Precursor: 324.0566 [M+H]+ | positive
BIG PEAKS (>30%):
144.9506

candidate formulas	C14H14ClN3O2S (-0.6 ppm), C11H17NO6S2 (-1.3 ppm), C9H11F2N5O4S (-2.0 ppm), C11H9N5O7 (-2.7 ppm); 42 CHNOPSFCl formulas within 5 ppm
formula	C14H14ClN3O2S
smiles	O=C(c1ccc(Cl)s1)N1CCCC(Oc2cnccn2)C1
instrument	Orbitrap ID-X
collision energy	NCE 60%
